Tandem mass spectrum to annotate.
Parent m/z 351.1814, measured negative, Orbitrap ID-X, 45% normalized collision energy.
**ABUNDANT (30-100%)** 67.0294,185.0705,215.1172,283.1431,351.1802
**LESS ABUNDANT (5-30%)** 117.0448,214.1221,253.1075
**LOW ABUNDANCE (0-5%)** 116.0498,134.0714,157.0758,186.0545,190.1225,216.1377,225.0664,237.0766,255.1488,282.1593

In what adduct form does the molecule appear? [M-H]-
Write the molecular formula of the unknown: C20H24N4O2
Name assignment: 3,3-DIMETHYL-N-(4-{5-METHYL-4-[(1H-PYRAZOL-1-YL)METHYL]-1,3-OXAZOL-2-YL}PHENYL)BUTANAMIDE
2D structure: Cc1oc(-c2ccc(NC(=O)CC(C)(C)C)cc2)nc1Cn1cccn1
